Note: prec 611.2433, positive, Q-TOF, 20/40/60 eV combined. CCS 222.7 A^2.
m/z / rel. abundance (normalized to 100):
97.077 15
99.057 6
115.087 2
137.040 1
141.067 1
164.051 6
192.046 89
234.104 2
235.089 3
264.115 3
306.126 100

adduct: [2M+H]+
formula: C15H16FN3O3
smiles: c1cc(OC)c2cc(C(=O)N3CCNC(=O)CC3)[nH]c2c1F
